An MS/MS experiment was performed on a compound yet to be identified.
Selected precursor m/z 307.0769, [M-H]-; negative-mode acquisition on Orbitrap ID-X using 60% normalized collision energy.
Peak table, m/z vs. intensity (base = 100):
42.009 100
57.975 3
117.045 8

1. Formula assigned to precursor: C15H11N6S-
2. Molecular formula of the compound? C15H12N6S
3. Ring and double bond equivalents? 13
4. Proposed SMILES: c1ccc(-n2nnnc2SCc2nc3ccccc3[nH]2)cc1
